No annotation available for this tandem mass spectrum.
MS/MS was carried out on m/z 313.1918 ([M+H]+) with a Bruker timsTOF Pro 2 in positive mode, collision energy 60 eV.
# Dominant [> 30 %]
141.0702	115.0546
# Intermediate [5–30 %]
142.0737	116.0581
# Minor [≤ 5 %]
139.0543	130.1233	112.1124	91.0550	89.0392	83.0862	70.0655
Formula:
C19H24N2O2
Please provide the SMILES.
CC1(CO)CCN(C(=O)NCc2ccc3ccccc3c2)CC1
